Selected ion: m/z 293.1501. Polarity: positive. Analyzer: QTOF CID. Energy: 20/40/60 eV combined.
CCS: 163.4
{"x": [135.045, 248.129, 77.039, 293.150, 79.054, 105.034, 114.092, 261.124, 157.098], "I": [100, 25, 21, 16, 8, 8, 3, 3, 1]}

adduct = [M+H]+
fragments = 248.129 C14H18NO3+, 135.045 C8H7O2+, 105.034 C7H5O+, 79.054 C6H7+, 77.039 C6H5+
formula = C15H20N2O4
rdbe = 7
groups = amide; methoxy; tertiary amine; benzene ring; pyrrolidine
smiles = COCC1(C(N)=O)CCCN1Cc1cccc2c1OCO2
